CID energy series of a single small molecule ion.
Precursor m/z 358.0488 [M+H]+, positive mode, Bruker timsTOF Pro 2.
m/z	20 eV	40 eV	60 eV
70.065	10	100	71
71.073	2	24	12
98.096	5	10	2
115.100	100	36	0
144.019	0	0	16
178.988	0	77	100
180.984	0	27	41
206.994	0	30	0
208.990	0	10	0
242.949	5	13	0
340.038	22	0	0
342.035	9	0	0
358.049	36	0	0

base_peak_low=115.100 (C6H13NO+); base_peak_high=178.988 (C7H3ClF3+)
Fragments	340.038 C13H14ClF3NO2S+, 242.949 C7H3ClF3O2S+, 178.988 C7H3ClF3+, 144.019 C7H3F3+, 115.100 C6H13NO+, 71.073 C4H9N+, 70.065 C4H8N+
Formula	C13H15ClF3NO3S
Smiles	CC1CN(S(=O)(=O)c2ccc(Cl)c(C(F)(F)F)c2)CC(C)O1
